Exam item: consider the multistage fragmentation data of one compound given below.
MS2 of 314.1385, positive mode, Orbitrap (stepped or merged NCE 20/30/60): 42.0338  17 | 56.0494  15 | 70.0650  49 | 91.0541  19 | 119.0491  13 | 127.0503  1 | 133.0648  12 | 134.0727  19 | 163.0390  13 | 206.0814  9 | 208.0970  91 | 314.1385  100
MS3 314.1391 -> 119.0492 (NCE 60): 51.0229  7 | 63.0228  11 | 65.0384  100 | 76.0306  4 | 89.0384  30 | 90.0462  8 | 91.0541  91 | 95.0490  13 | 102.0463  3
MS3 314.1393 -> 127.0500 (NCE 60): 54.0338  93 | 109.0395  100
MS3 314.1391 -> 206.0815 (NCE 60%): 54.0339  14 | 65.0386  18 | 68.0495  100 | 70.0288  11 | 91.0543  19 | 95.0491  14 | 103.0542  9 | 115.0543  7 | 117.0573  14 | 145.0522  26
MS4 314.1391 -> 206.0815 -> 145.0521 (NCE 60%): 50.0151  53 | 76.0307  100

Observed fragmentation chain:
C18H20NO4+ -(C10H13NO3)-> C8H7O+
C18H20NO4+ -(C7H8O)-> C11H12NO3+ -(C2H5O2)-> C9H7NO+
Precursor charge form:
[M+H]+
Give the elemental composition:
C18H19NO4
Structure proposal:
O=C(O)c1cccc(OCCN2CCOc3ccccc3C2)c1
